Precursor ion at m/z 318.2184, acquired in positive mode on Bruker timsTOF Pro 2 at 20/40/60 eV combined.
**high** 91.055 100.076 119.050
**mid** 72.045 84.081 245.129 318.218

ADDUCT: [M+H-2H2O]+
NEUTRAL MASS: 353.2315
FORMULA: C18H31N3O4
FRAGMENTS: 119.050 C8H7O+, 100.076 C5H10NO+, 84.081 C5H10N+, 72.045 C3H6NO+
DIAGNOSTIC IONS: 84.081 = tetrahydropyridinium (piperidine type)
SMILES: CCOC(=O)C1CCN(C(=O)CCNC(=O)NC2CCCCC2)CC1
